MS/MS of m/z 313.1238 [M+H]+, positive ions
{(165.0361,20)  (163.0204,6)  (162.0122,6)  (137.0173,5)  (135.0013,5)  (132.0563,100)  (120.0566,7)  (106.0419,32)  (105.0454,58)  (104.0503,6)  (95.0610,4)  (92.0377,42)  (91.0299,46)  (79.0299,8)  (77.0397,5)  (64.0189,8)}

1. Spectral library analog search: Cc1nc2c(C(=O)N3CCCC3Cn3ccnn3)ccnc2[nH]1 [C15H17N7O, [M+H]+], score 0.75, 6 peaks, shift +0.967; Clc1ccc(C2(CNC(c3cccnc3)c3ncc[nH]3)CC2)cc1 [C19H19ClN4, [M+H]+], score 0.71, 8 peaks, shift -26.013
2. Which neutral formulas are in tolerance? C13H23Cl2FN2O (-2.0 ppm), C15H16N6S (+2.6 ppm), C22H16O2 (+4.8 ppm), C19H20O2S (-6.0 ppm), C15H13FN6O (+9.7 ppm); 49 CHNOPSFCl formulas within 10 ppm
3. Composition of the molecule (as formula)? C15H16N6S
4. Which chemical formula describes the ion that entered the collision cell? C15H17N6S+
5. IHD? 11
6. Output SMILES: Cc1nc(Sc2nnc(C3CC3)n2C2CC2)c2cc[nH]c2n1
7. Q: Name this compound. 3,4-dicyclopropyl-5-({2-methyl-7H-pyrrolo[2,3-d]pyrimidin-4-yl}sulfanyl)-4H-1,2,4-triazole
8. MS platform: Bruker timsTOF Pro 2
9. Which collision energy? 60 eV
10. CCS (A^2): 173.1
